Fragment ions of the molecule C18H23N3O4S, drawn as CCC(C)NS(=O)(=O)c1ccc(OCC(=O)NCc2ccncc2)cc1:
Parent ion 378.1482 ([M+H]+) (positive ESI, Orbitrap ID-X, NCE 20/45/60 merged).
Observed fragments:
93.0572:72 [C6H7N+] 107.0603:125 [C6H7N2+] 108.0443:68 120.0443:87 [C7H6NO+] 121.0759:86 [C7H9N2+] 146.0599:54 [C9H8NO+] 149.0708:212 [C8H9N2O+] 154.0650:54 156.0807:143 168.0808:49 172.0757:74 184.0756:178 196.0757:59 305.0590:422 [C14H13N2O4S+] 322.0856:128 [C14H16N3O4S+] 378.1478:999 [C18H24N3O4S+]
